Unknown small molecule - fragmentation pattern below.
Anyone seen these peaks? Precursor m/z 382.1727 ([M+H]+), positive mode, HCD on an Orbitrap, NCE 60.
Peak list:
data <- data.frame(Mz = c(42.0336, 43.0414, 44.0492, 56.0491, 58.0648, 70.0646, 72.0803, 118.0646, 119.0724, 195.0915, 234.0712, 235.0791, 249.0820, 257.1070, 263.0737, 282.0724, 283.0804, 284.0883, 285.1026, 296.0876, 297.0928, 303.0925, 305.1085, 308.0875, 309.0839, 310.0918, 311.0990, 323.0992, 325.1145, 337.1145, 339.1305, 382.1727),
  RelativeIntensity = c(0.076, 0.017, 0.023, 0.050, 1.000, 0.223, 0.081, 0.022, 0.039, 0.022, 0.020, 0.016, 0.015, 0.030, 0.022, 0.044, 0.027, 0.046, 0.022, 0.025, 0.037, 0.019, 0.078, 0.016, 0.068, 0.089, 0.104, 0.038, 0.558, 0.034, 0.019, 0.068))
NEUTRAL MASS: 381.1653
FORMULA: C22H21F2N3O
GROUPS: phenol; tertiary amine; aniline nitrogen; benzene ring; pyridine; piperazine; aryl fluoride
SMILES: CN1CCN(c2ccc(-c3ccncc3-c3cc(F)c(O)c(F)c3)cc2)CC1
